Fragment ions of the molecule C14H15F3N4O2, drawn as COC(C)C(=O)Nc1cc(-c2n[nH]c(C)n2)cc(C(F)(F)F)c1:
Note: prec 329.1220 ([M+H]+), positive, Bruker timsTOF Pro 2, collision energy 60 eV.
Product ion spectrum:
strong (>30%): 117.0579, 166.0467, 167.0428, 185.0330, 186.0409, 187.0512, 198.0529, 208.0684, 213.0583, 214.0843, 226.0595, 227.0677, 269.1017. medium (5-30%): 160.0387, 188.0633, 249.0976.
